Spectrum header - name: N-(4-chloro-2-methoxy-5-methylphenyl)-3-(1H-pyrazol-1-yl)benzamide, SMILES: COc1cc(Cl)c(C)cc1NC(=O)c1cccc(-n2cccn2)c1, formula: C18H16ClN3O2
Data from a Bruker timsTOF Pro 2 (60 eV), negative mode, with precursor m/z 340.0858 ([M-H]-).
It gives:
above 30% of base peak:
182.002 [C8H5ClNO2-]
5-30%:
67.030 [C3H3N2-],90.035 [C6H4N-],146.026 [C8H4NO2-]
